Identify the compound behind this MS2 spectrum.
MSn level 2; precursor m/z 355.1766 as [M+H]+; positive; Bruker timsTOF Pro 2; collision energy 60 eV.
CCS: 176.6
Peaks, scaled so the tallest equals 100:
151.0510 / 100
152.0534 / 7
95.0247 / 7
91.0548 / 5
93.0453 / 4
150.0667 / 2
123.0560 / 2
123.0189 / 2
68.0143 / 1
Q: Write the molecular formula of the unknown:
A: C19H22N4O3
Q: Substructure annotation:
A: amide, benzene ring, piperazine, pyrazole
Q: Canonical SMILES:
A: O=C(Cc1ccccc1)N1CCN(C(=O)c2cc3n(n2)CCCO3)CC1
